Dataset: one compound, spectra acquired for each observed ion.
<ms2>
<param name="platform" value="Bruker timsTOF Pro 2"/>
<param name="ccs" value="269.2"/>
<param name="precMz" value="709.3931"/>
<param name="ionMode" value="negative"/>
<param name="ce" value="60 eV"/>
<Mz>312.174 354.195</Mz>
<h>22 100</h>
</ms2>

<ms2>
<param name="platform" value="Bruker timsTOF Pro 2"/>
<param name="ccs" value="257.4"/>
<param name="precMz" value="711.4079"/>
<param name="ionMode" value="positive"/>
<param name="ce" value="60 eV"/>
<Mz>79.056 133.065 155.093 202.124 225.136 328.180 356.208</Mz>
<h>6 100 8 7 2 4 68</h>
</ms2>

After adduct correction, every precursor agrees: 355.2002 from 709.3931 as [2M-H]-, 355.2003 from 711.4079 as [2M+H]+.
FORMULA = C19H25N5O2
FRAGMENTS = from the [2M-H]- precursor, 354.195 C19H24N5O2-
SMILES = CCc1ccccc1C(=O)N1CCC(N(C)Cc2cc(=O)[nH]c(N)n2)C1
